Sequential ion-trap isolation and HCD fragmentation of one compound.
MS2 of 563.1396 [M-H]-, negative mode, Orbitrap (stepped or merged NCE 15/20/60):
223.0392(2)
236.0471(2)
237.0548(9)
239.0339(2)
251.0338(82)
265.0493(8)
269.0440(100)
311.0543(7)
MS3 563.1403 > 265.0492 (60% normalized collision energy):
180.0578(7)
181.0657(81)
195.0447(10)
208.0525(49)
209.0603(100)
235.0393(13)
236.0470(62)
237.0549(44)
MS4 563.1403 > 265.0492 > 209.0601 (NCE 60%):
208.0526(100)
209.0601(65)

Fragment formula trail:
C26H27O14- -(C10H18O10)-> C16H9O4- -(C2O2)-> C14H9O2-
FORMULA: C26H28O14
CLASS: Benzenoids > Anthracenes > Anthraquinones
SMILES: OC1C(O)C(COC2OCC(O)C(O)C2O)OC(Oc2cc3c(c(O)c2CO)C(=O)c2ccccc2C3=O)C1O
NAME: Lucidin-3-O-primveroside
